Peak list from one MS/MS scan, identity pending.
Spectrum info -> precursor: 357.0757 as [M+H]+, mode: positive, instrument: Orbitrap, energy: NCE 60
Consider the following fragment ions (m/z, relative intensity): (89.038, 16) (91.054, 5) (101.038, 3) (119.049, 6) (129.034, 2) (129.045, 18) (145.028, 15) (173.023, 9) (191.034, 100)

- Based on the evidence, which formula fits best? C22H12O5
- Structure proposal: O=C(c1cc2ccccc2oc1=O)c1coc2c1cc(O)c1ccccc12
